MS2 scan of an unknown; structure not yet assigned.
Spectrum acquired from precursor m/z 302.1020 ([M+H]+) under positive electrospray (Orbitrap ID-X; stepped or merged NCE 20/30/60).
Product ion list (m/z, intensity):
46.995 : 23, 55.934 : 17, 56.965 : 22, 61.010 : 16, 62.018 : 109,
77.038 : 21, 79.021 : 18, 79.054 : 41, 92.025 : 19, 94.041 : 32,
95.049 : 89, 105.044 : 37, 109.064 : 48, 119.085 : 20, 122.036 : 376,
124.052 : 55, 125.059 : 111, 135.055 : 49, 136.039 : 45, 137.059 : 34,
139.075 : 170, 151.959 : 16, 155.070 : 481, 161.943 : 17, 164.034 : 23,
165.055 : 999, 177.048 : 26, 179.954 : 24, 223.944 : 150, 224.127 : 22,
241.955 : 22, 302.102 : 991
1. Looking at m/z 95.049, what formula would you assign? C6H7O+
2. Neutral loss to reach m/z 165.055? C7H7NO2
3. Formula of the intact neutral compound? C16H15NO5
4. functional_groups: amide, methoxy, benzene ring
5. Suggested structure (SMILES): COc1cc(OC)cc(C(=O)Nc2ccc3c(c2)OCO3)c1
6. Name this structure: N-(1,3-benzodioxol-5-yl)-3,5-dimethoxybenzamide
